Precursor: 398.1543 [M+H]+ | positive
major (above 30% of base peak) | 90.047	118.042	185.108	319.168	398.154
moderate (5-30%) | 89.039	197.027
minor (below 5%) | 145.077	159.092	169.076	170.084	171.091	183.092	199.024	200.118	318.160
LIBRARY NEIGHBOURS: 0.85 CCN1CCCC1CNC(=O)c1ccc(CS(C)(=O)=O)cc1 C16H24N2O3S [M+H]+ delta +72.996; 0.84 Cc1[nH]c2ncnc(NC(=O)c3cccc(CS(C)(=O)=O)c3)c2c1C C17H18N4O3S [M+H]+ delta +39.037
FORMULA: C21H23N3O3S
FRAGMENTS: 319.168 C20H21N3O+; 197.027 C9H9O3S+; 185.108 C12H13N2+; 171.091 C11H11N2+; 90.047 C7H6+; 89.039 C7H5+
GROUPS: amide, sulfone, benzene ring, piperidine, imidazole
NAME: 2-{1-[3-(methanesulfonylmethyl)benzoyl]piperidin-3-yl}-1H-1,3-benzodiazole
SMILES: CS(=O)(=O)Cc1cccc(C(=O)N2CCCC(c3nc4ccccc4[nH]3)C2)c1
INSTRUMENT: Bruker timsTOF Pro 2
COLLISION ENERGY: 20/40/60 eV combined
CCS: 192.5
